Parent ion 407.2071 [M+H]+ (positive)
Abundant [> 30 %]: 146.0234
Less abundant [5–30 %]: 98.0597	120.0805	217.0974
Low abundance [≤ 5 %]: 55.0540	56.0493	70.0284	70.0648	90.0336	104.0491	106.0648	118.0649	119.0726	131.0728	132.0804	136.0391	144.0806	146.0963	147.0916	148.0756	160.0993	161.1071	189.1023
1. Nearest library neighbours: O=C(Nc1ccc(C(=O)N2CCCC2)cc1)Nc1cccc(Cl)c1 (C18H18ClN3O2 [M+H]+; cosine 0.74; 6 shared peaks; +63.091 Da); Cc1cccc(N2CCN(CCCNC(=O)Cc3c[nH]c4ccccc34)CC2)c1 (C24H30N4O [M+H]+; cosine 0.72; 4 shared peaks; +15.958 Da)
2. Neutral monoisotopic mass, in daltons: 406.2005
3. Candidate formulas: C23H26N4O3 (-1.6 ppm), C22H30O7 (+1.7 ppm), C16H31N4O6P (+4.2 ppm); 52 CHNOPSFCl formulas within 5 ppm
4. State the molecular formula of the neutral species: C23H26N4O3
5. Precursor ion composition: C23H27N4O3+
6. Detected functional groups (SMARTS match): amide, aniline nitrogen, benzene ring, piperazine, pyrrolidine
7. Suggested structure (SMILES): c1(C(=O)N2CCCC2)ccc(NC(=O)C(=O)N2CCN(c3ccccc3)CC2)cc1
8. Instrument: Orbitrap ID-X
9. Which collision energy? 60% (normalized)
